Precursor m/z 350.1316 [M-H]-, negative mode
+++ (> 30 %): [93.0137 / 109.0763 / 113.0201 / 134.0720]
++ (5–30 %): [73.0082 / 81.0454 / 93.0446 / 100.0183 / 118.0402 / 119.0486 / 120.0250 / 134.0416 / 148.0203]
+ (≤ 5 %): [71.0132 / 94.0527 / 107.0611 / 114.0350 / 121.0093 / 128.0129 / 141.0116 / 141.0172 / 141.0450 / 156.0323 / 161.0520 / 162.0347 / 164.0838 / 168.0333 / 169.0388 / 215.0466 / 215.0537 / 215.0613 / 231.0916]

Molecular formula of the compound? C17H19F2N3O3
Double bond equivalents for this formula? 9
Proposed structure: CC(C)c1cc(C(=O)N(CCC(=O)O)Cc2cccc(F)c2F)n[nH]1
Instrument: Bruker timsTOF Pro 2
CE: 60 eV
Collision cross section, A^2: 195.1
